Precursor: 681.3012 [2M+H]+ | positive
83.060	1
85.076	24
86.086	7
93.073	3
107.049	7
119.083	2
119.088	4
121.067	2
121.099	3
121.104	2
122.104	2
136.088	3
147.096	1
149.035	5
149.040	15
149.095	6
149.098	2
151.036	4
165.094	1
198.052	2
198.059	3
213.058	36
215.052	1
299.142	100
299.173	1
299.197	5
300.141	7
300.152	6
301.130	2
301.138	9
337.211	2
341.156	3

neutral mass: 340.1457
formula: C16H24N2O4S
groups: amide; methoxy; sulfonamide; benzene ring; piperazine
smiles: COc1ccc(C(C)C)cc1S(=O)(=O)N1CCN(C(C)=O)CC1
instrument: Bruker timsTOF Pro 2
collision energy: 60 eV
ccs: 259.6
